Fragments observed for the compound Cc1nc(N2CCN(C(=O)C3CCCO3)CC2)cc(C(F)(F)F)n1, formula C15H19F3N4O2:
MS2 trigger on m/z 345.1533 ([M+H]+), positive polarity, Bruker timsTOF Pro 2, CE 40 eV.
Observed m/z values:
Mass      Abund
-------------------
204.075   1.000
247.117   0.967
71.049    0.725
98.061    0.459
345.154   0.304
168.103   0.282
178.059   0.128
184.068   0.093
163.048   0.088
177.063   0.082
Collision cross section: 179.5
